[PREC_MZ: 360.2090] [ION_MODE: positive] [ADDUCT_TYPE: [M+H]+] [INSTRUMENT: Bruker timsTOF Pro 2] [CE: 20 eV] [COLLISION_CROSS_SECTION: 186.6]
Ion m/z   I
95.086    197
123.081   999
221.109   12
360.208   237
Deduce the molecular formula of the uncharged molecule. C20H26FN3O2. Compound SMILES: CC1CC(NC(=O)C23CCCCC2C3)CCN1C(=O)c1ccncc1F.
